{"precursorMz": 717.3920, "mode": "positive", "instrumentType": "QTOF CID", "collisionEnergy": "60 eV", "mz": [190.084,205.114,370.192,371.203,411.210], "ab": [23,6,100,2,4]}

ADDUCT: [2M+Na]+
FORMULA: C19H26FN3O2
FRAGMENTS: 205.114 C12H14FN2+, 190.084 C9H13NNaO2+
SMILES: c1ccc(F)c(NC(=O)CC2CCCCN2C(C)=O)c1N1CCCC1
